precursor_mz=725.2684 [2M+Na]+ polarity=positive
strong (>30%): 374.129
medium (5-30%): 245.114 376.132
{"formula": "C17H19F2N3O3", "precursor_ion": "C34H38F4N6NaO6+", "smiles": "O=C(Cc1noc(COc2cc(F)cc(F)c2)n1)NC1CCCCC1", "instrument": "Bruker timsTOF Pro 2", "collision_energy": "60 eV", "ccs": "255.8"}
